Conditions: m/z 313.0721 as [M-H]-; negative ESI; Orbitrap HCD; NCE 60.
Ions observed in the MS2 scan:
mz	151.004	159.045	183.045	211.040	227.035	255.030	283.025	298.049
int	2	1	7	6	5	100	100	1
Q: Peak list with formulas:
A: 283.025 C15H7O6-, 255.030 C14H7O5-
Q: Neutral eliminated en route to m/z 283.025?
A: C2H6
Q: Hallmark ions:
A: 151.004 = flavonoid A-ring RDA ion (1,3A-)
Q: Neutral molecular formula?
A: C17H14O6
Q: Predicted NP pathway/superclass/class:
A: Shikimates and Phenylpropanoids; Flavonoids
Q: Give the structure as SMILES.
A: COc1cc(O)c2c(=O)c(OC)c(-c3ccc(O)cc3)oc2c1
Q: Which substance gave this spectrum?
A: Kumatakenin
